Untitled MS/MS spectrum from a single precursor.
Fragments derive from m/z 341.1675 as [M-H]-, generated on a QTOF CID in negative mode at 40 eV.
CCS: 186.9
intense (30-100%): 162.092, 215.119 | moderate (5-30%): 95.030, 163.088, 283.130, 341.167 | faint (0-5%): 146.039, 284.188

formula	C20H23FN2O2
smiles	CN(C)c1cccc(C(=O)NC2(c3cccc(F)c3)CCOCC2)c1
